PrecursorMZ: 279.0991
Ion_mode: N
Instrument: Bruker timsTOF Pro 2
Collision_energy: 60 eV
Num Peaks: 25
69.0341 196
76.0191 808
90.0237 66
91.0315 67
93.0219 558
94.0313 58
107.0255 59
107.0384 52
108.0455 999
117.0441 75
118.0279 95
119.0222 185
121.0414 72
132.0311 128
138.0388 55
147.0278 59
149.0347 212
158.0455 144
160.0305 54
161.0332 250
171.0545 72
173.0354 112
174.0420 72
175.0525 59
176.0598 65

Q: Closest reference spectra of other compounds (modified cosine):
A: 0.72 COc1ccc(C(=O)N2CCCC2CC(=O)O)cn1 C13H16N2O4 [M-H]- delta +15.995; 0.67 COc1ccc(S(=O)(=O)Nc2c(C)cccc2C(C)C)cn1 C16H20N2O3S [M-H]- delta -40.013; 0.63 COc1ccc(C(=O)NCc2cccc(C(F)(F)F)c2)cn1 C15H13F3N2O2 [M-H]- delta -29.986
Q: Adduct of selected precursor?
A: [M-H]-
Q: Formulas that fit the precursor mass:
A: C12H22FO2PS (+0.6 ppm), C9H12F4N6 (+1.5 ppm), C13H16N2O5 (+1.6 ppm), C13H16F4O2 (-8.1 ppm); 25 CHNOPSFCl formulas within 10 ppm
Q: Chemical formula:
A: C13H16N2O5
Q: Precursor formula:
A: C13H15N2O5-
Q: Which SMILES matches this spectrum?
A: OC1(C(=O)O)CCN(C(=O)c2ccc(OC)nc2)CC1
Q: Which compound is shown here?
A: 4-hydroxy-1-(6-methoxypyridine-3-carbonyl)piperidine-4-carboxylic acid
